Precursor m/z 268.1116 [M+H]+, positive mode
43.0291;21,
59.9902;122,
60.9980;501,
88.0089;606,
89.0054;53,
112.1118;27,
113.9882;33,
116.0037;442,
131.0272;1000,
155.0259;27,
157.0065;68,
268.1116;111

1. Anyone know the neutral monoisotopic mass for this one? 267.1041
2. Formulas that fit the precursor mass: C12H17N3O2S (+0.7 ppm), C12H14F5N (-1.2 ppm), C20H13N (-1.8 ppm), C11H19ClFNO3 (+2.1 ppm); 10 CHNOPSFCl formulas within 5 ppm
3. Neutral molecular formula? C12H17N3O2S
4. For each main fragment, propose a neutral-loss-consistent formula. 157.0065 C5H5N2O2S+, 131.0272 C4H7N2OS+, 116.0037 C3H4N2OS+, 113.9882 C3H2N2OS+, 88.0089 C2H4N2S+
5. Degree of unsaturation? 6
6. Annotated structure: C1=CCC(CNC(=O)Nc2ncc(OC)s2)CC1
7. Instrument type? Orbitrap ID-X, MSn scans merged into one pseudo-MS2
8. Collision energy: NCE 20/30/40/60 merged
